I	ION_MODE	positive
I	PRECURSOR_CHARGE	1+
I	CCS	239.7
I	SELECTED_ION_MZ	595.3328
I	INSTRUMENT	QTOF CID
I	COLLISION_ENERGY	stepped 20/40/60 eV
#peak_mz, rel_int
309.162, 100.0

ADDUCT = [2M+Na]+
FORMULA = C14H26N2O2S
RDBE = 3
